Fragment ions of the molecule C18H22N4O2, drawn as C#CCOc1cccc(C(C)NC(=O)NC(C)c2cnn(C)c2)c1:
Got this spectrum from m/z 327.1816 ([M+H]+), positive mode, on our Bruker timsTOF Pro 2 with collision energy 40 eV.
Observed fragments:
82.065 (3), 83.061 (8, C4H7N2+), 91.054 (6, C7H7+), 109.076 (100, C6H9N2+), 110.072 (6, C5H8N3+), 124.087 (17, C6H10N3+), 136.076 (14, C8H10NO+), 144.058 (2), 152.082 (18, C7H10N3O+), 159.081 (5, C11H11O+)
